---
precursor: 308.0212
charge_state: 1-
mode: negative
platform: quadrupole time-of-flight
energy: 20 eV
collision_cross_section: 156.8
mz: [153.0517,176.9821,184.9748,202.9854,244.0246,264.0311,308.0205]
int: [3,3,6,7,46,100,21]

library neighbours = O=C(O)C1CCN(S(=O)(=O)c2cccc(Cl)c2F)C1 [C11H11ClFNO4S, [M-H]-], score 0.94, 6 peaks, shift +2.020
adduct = [M-H]-
formula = C11H10F3NO4S
fragments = 264.0311 C10H9F3NO2S-, 244.0246 C10H8F2NO2S-, 202.9854 C7H3F2NO2S-
smiles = O=C(O)C1CCN(S(=O)(=O)c2ccc(F)c(F)c2F)C1
